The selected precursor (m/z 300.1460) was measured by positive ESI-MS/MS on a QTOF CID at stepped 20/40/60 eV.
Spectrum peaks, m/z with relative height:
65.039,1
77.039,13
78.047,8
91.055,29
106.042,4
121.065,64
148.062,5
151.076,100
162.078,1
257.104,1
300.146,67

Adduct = [M+H]+
Formula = C15H17N5O2
Name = N-[(2,4-dimethoxyphenyl)methyl]-N-methyl-[1,2,4]triazolo[4,3-b]pyridazin-6-amine
Smiles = COc1ccc(CN(C)c2ccc3nncn3n2)c(OC)c1
